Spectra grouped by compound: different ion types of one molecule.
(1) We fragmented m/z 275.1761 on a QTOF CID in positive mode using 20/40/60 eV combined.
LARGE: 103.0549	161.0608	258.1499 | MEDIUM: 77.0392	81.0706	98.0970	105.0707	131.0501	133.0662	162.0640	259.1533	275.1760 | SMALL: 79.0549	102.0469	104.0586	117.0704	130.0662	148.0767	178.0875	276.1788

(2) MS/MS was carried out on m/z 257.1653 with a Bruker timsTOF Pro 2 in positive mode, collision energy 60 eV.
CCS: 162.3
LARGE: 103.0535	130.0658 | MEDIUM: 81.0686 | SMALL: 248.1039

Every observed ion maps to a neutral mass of 274.1688 from 275.1761 as [M+H]+; 274.1686 from 257.1653 as [M+H-H2O]+.
{"formula": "C16H22N2O2", "fragments": "from the [M+H]+ precursor, 258.1499 C16H20NO2+; 161.0608 C10H9O2+; 105.0707 C8H9+; 103.0549 C8H7+; 77.0392 C6H5+", "smiles": "NCC1(NC(=O)c2cccc3c2CCOC3)CCCC1"}
